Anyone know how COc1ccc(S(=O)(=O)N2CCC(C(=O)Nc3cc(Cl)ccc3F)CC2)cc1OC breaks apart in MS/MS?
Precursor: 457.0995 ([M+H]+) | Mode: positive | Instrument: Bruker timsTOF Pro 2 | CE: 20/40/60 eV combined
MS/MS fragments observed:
strong (>30%): 312.0912 [C14H18NO5S+] 137.0605 284.0960 201.0225
medium (5-30%): 153.0555 457.1011 [C20H23ClFN2O5S+] 77.0395 122.0368 239.0756 196.0335 [C10H8ClFN+] 230.0493 94.0419 109.0654 [C7H9O+] 82.0662 [C5H8N+]
weak (<5%): 79.0553 125.0603 94.0658
Collision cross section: 201.1
